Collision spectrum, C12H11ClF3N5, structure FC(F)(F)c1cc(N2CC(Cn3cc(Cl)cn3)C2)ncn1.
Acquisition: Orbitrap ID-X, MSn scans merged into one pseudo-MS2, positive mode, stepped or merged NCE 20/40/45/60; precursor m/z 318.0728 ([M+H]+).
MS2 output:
high (>30%): [216.0744 [C9H9F3N3+],176.0430 [C6H5F3N3+],318.0724 [C12H12ClF3N5+]]
mid (5-30%): [102.0148,155.0370 [C7H8ClN2+],75.0040,196.0680 [C9H8F2N3+],79.0290 [C4H3N2+],115.0056 [C4H4ClN2+],125.0144,147.0163 [C5H2F3N2+],52.0181 [C3H2N+]]
